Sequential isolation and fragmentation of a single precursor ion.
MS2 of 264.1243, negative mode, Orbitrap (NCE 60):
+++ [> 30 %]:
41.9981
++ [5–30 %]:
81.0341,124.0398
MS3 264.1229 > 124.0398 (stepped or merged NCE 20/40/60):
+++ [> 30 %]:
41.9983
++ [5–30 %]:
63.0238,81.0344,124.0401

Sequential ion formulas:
C14H18NO4- -(C8H12O2)-> C6H6NO2-
ADDUCT	[M-H]-
FORMULA	C14H19NO4
SMILES	Cc1occc1C(=O)NC1CCCCCC1C(=O)O
